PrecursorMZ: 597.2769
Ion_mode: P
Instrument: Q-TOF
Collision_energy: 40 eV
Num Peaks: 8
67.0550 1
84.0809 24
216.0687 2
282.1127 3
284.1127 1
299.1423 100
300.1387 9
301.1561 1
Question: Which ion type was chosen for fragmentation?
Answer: [2M+H]+
Question: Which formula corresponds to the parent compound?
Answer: C14H22N2O3S
Question: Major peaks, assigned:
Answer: 299.1423 C14H23N2O3S+, 84.0809 C5H10N+
Question: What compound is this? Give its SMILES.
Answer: Cc1cc(S(=O)(=O)N(C)C2CC3CCC(C2)N3)c(C)o1
